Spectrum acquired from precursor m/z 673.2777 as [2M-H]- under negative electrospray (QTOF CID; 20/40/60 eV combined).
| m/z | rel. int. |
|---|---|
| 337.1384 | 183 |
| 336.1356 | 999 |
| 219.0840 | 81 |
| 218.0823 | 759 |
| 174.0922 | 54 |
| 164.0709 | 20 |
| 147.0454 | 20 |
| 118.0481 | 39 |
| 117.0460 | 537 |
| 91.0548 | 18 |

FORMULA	C19H19N3O3
RDBE	12
GROUPS	carboxylic acid; amide; benzene ring; imidazole
SMILES	O=C(CCn1cnc2ccccc21)NC(Cc1ccccc1)C(=O)O
